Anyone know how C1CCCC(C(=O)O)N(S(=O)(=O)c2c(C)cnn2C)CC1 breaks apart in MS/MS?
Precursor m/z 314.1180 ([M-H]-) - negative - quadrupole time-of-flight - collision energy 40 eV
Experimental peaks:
64.971/3 <HO2S->;68.051/9 <C4H6N->;95.062/100 <C5H7N2->;159.024/58 <C5H7N2O2S->;174.034/8 <C5H8N3O2S->;
176.075/3 <C7H14NO2S->;270.128/24 <C12H20N3O2S->;286.124/14 <C12H20N3O3S->
Collision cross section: 167.2
